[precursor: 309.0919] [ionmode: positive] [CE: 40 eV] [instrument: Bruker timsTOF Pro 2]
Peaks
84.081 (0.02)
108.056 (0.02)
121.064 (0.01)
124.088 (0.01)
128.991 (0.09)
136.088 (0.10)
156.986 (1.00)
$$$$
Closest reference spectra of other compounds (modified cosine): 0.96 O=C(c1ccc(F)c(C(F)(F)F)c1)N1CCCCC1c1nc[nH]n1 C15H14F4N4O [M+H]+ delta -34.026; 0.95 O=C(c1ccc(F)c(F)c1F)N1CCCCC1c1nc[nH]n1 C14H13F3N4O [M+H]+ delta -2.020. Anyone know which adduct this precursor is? [M+H]+. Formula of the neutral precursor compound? C14H14ClFN4O. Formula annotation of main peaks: 156.986 C7H3ClFO+, 128.991 C6H3ClF+. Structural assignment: O=C(c1cc(Cl)ccc1F)N1CCCCC1c1nc[nH]n1.
